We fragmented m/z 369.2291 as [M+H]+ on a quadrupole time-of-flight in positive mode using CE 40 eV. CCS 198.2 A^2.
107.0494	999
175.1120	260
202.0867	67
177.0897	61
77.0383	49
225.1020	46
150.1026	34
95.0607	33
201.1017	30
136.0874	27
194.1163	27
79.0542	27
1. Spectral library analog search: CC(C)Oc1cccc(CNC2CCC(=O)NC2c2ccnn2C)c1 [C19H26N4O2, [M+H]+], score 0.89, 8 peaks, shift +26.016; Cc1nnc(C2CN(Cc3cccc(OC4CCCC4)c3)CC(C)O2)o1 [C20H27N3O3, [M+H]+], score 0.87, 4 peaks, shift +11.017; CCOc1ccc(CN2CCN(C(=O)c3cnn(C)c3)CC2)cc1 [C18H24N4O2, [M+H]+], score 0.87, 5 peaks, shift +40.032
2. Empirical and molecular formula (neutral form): C21H28N4O2
3. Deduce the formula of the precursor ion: C21H29N4O2+
4. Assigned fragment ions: 202.0867 C12H12NO2+, 175.1120 C12H15O+, 107.0494 C7H7O+
5. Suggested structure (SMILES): Cn1cc(C2NC(=O)CCC2NCc2cccc(OC3CCCC3)c2)cn1
